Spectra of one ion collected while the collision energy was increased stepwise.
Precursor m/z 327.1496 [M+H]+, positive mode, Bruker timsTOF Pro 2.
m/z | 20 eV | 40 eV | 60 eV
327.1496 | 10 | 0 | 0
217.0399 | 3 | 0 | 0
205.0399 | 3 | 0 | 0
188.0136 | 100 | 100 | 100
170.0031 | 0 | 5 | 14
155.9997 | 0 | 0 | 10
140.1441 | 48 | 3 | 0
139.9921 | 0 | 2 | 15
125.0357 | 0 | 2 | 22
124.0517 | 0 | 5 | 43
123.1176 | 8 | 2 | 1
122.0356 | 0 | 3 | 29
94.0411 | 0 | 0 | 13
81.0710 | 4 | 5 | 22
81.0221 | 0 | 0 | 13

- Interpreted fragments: 170.0031 C5H4N3O2S+, 155.9997 C5H4N2O2S+, 140.1441 C9H18N+, 139.9921 C4H2N3OS+, 124.0517 C5H6N3O+, 122.0356 C5H4N3O+, 94.0411 C4H4N3+, 81.0710 C6H9+
- Top-ranked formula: C14H22N4O3S
- Elucidated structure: Cn1ncc(C(=O)NC2CC2C2CCCCC2)c1S(N)(=O)=O
